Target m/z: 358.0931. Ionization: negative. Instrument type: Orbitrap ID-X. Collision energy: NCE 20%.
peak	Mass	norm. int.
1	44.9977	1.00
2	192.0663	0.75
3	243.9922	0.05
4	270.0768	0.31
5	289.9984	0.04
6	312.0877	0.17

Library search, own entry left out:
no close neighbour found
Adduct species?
[M+HCOO]-
Empirical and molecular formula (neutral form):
C17H15NO5
Formula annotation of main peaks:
312.0877 C17H14NO5-, 270.0768 C15H12NO4-, 192.0663 C10H10NO3-, 44.9977 CHO2-
Substructures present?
lactone, amide, benzene ring
Proposed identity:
Parcetasal
Give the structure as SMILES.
CC(=O)Nc1ccc(OC2(C)OC(=O)c3ccccc3O2)cc1
